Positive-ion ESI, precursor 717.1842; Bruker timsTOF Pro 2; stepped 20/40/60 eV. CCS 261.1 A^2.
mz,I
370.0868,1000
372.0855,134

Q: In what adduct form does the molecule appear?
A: [2M+Na]+
Q: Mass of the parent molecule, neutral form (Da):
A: 347.0973
Q: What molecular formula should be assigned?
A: C13H21N3O4S2
Q: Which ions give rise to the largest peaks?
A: 370.0868 C13H21N3NaO4S2+
Q: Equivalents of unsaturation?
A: 5
